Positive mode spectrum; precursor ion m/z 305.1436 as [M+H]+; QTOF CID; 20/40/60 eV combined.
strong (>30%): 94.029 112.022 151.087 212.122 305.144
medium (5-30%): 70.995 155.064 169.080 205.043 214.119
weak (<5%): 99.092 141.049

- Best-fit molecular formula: C15H20N4OS
- Which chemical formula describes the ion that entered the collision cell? C15H21N4OS+
- Identify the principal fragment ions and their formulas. 212.122 C10H18N3S+; 205.043 C10H9N2OS+; 151.087 C8H11N2O+; 112.022 C5H6NS+; 94.029 C5H4NO+
- Inferred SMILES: Cc1nc(CN2CCCN(C(=O)c3cc[nH]c3)CC2)cs1
